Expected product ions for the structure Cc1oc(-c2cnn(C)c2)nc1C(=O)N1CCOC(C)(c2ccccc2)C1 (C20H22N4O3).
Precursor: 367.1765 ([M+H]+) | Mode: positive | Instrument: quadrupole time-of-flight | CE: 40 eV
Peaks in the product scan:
intense [> 30 %] | 120.056 [C6H6N3+], 162.067 [C8H8N3O+], 190.062 [C9H8N3O2+]
moderate [5–30 %] | 128.063 [C10H8+], 143.086 [C11H11+], 148.051 [C7H6N3O+], 160.113 [C11H14N+], 189.078 [C9H9N4O+], 233.104 [C11H13N4O2+]
faint [≤ 5 %] | 91.054 [C7H7+], 109.040 [C5H5N2O+], 115.055 [C9H7+], 117.070 [C9H9+], 131.073 [C9H9N+], 132.081 [C9H10N+], 144.083 [C10H10N+], 145.089 [C10H11N+], 158.097 [C11H12N+], 234.088 [C11H12N3O3+]
CCS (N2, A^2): 186.2
